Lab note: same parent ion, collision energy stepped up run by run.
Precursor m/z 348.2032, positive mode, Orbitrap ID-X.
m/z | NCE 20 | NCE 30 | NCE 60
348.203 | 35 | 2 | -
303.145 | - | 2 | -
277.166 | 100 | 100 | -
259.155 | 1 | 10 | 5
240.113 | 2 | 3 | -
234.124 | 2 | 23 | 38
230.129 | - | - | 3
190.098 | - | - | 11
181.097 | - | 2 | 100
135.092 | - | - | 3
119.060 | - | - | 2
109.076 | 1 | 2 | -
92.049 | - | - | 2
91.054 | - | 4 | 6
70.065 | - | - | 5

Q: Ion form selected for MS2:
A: [M+H]+
Q: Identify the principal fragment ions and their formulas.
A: 277.166 C14H21N4O2+, 259.155 C14H19N4O+, 234.124 C12H16N3O2+, 190.098 C10H12N3O+
Q: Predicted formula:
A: C17H25N5O3
Q: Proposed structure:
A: C1CN(C(=O)c2cc(N3CCOCC3)ccn2)CCN1C(=O)NCC
